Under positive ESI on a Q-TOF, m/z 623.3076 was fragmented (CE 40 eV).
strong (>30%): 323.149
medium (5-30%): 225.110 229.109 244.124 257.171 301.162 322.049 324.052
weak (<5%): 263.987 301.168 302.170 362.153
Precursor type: [2M+Na]+
Assigned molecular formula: C16H20N4O2
What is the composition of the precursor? C32H40N8NaO4+
Can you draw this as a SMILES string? O=C(OC1CCC1)N1CCC(c2nnc3ccccn23)CC1
